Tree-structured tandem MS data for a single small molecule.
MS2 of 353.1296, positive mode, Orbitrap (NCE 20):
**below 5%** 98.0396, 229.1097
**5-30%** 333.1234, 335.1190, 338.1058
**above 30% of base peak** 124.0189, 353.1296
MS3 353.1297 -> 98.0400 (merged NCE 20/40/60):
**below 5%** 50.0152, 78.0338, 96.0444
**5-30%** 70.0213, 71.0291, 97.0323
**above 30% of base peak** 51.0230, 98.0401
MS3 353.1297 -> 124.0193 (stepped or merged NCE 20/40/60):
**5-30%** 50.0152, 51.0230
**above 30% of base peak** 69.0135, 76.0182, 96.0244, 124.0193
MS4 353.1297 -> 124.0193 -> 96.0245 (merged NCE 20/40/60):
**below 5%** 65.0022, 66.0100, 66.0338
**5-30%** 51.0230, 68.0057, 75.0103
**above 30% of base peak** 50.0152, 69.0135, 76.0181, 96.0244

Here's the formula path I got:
C20H18FN2O3+ -(C15H13NO3)-> C5H5FN+
C20H18FN2O3+ -(C14H15NO2)-> C6H3FNO+ -(CO)-> C5H3FN+
Question: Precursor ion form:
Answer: [M+H]+
Question: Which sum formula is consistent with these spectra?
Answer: C20H17FN2O3
Question: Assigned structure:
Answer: c1(-c2cc(OC)ccc2OC)ccc(NC(=O)c2ccncc2F)cc1
Question: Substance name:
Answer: Synta66
